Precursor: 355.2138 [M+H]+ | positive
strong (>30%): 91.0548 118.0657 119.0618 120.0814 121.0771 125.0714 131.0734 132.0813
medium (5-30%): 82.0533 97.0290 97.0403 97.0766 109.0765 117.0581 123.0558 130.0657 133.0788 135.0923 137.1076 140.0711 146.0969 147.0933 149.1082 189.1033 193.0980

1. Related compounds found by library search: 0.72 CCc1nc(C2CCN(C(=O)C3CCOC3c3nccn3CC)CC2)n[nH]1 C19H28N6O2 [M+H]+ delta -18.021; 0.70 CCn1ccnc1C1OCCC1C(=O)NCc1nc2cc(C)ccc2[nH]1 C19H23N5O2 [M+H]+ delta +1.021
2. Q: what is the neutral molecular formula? C20H26N4O2
3. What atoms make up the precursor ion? C20H27N4O2+
4. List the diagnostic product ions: 91.0548 = benzyl/tropylium
5. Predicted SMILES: CCn1ccnc1C1OCCC1C(=O)N1CCN(C)c2ccccc2C1
6. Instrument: Bruker timsTOF Pro 2
7. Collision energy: 60 eV
8. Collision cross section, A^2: 179.7
